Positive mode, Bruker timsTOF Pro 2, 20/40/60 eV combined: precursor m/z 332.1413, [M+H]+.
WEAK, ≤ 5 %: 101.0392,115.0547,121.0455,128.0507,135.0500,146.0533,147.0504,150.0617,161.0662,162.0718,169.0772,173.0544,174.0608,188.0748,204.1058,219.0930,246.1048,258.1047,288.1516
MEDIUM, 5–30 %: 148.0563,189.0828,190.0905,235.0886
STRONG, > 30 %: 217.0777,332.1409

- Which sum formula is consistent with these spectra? C17H18FN3O3
- Which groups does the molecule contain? carboxylic acid; amide; benzene ring; pyrazole; aryl fluoride
- Best-matching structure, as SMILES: Cc1cc(C)n(-c2ccc(C(=O)N(CC(=O)O)C3CC3)cc2F)n1
- Substance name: 2-{N-cyclopropyl-1-[4-(3,5-dimethyl-1H-pyrazol-1-yl)-3-fluorophenyl]formamido}acetic acid
